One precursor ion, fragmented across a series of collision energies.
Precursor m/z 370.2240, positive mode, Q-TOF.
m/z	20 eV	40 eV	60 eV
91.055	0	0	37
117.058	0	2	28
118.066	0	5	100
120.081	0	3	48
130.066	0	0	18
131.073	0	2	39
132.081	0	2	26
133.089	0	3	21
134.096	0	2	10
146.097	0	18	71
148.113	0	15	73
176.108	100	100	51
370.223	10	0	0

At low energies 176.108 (C11H14NO+) dominates the spectrum; 118.066 (C8H8N+) does so at high energies.
ADDUCT	[M+H]+
FORMULA	C20H27N5O2
SMILES	NC(=O)c1cnn2c1CC(CNCc1ccccc1N1CCOCC1)CC2
NAME	5-[({[2-(morpholin-4-yl)phenyl]methyl}amino)methyl]-4H,5H,6H,7H-pyrazolo[1,5-a]pyridine-3-carboxamide
